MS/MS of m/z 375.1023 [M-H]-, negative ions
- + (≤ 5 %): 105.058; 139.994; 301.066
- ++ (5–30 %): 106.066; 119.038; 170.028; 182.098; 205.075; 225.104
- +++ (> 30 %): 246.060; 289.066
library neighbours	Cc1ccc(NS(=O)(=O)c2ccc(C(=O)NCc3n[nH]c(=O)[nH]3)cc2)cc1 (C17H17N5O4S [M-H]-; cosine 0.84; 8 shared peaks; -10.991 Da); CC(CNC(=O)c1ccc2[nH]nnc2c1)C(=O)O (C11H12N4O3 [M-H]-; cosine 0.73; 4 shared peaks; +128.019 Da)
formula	C18H20N2O5S
fragments	289.066 C14H13N2O3S-; 246.060 C13H12NO2S-; 205.075 C11H11NO3-; 170.028 C7H8NO2S-; 119.038 C7H5NO-; 106.066 C7H8N-; 105.058 C7H7N-
smiles	Cc1cccc(NS(=O)(=O)c2cccc(C(=O)NCC(C)C(=O)O)c2)c1
instrument	Bruker timsTOF Pro 2
collision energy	40 eV
ccs	180.5
